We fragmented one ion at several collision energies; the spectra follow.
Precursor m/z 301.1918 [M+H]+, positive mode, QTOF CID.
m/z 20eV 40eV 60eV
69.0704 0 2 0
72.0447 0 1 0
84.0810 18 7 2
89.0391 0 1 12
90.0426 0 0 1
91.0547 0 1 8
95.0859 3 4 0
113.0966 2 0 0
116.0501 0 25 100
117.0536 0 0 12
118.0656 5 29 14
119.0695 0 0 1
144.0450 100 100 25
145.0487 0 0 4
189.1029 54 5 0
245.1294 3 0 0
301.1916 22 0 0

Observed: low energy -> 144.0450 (C9H6NO+) base peak; high energy -> 116.0501 (C8H6N+) base peak.
{"fragments": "189.1029 C11H13N2O+, 144.0450 C9H6NO+, 118.0656 C8H8N+, 116.0501 C8H6N+, 84.0810 C5H10N+", "formula": "C18H24N2O2", "smiles": "CCN(C(=O)c1ccc2[nH]ccc2c1)C1CCOC(C)(C)C1", "name": "N-(2,2-dimethyloxan-4-yl)-N-ethyl-1H-indole-5-carboxamide"}
